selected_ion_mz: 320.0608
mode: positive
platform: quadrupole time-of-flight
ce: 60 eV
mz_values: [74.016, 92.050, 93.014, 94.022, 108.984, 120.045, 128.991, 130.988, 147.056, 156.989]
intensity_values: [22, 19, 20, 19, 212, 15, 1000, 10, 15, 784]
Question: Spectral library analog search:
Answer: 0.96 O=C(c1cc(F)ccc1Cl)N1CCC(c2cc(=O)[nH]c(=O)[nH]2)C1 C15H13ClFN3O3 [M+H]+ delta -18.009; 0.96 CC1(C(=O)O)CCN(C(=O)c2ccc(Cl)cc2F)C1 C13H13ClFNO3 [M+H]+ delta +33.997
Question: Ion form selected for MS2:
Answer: [M+H]+
Question: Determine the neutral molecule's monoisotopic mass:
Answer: 319.0524
Question: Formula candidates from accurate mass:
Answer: C15H11ClFN3O2 (+3.6 ppm), C13H15F2NO2S2 (+7.2 ppm), C13H13N5OS2 (-8.2 ppm), C7H12F3N5O4S (-8.4 ppm); 70 CHNOPSFCl formulas within 10 ppm
Question: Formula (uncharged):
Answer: C15H11ClFN3O2
Question: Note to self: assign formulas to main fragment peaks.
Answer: 128.991 C6H3ClF+; 108.984 C6H2Cl+
Question: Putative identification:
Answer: 2-chloro-N-{5,6-dimethylfuro[2,3-d]pyrimidin-4-yl}-4-fluorobenzamide
Question: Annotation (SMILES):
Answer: Cc1oc2ncnc(NC(=O)c3ccc(F)cc3Cl)c2c1C
